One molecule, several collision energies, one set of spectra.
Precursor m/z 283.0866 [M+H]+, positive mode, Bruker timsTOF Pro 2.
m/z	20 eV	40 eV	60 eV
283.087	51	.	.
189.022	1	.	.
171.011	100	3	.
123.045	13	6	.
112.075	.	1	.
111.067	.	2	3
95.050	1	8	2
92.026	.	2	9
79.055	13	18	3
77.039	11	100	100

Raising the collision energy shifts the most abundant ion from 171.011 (C7H7O3S+) to 77.039 (C6H5+).
Fragments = 171.011 C7H7O3S+; 79.055 C6H7+; 77.039 C6H5+
Formula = C11H14N4O3S
Smiles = CCc1n[nH]c(NS(=O)(=O)c2ccccc2OC)n1
